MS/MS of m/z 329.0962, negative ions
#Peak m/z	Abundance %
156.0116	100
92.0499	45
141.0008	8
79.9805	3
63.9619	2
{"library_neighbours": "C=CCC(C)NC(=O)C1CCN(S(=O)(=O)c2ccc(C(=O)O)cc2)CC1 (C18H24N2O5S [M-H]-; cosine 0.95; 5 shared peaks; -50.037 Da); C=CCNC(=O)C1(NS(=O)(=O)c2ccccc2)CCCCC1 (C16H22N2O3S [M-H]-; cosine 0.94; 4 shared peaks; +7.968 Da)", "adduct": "[M-H]-", "candidate_formulas": "C17H18N2O3S (-1.0 ppm), C8H20FN6O3PS (-1.4 ppm), C18H11FN6 (+1.7 ppm); 37 CHNOPSFCl formulas within 5 ppm", "formula": "C17H18N2O3S", "rdbe": "10", "smiles": "O=C1CC(CNS(=O)(=O)c2ccccc2)CN1c1ccccc1", "instrument": "Orbitrap ID-X", "collision_energy": "NCE 60"}
